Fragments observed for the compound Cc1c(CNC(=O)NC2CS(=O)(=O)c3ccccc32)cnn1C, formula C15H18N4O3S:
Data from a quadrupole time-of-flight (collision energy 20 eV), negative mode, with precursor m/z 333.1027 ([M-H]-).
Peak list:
DOMINANT: m/z 182.028 [C8H8NO2S-] / 333.104 [C15H17N4O3S-] / 118.066 [C8H8N-]
INTERMEDIATE: m/z 167.094 [C7H11N4O-] / 269.141 [C15H17N4O-] / 165.001 [C8H5O2S-] / 144.045 / 164.017 [C8H6NOS-]
MINOR: m/z 153.001 [C7H5O2S-] / 122.072 [C6H8N3-] / 130.054 [C8H6N2-] / 161.072 [C9H9N2O-] / 155.016 [C7H7O2S-]
